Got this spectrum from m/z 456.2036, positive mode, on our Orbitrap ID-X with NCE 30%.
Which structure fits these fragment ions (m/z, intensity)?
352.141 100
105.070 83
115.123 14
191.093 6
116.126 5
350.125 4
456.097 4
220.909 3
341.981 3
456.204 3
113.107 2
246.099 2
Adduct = [M+H]+
Formula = C26H25N5O3
Groups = ketone; benzene ring; imidazole; pyrimidine
Smiles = n1(C(C)c2ccccc2)c(C)c(C)n2c3c(=O)n(CC(=O)c4ccccc4)c(=O)n(C)c3nc12
